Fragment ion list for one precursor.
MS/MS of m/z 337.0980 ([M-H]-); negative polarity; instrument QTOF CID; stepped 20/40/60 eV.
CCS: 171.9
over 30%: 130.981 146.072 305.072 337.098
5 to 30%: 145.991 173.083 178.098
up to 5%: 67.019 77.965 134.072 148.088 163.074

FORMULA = C14H18N4O4S
SMILES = COC1CC(c2nc(C3CC3)n[nH]2)N(S(=O)(=O)c2ccco2)C1
